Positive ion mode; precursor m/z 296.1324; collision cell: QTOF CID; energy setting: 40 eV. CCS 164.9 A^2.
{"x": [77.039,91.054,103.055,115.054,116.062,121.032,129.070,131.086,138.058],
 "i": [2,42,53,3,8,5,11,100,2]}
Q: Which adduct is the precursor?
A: [M+H]+
Q: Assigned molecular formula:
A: C15H21NO3S
Q: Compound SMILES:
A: CS(=O)(=O)CCCNC(=O)C1(c2ccccc2)CCC1
